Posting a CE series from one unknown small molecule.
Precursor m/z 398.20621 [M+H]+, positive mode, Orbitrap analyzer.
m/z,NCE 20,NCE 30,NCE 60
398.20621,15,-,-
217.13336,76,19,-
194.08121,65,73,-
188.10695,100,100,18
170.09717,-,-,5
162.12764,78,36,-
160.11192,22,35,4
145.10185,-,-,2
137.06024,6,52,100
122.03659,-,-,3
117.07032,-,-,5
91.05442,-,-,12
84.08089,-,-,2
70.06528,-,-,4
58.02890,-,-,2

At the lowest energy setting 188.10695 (C12H14NO+) is the base peak; at the highest, 137.06024 (C8H9O2+) is.
- From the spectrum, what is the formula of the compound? C22H27N3O4
- Candidate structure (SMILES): COc1cc(CNC(=O)N2CCCC2Cc2ccccc2)ccc1OCC(N)=O
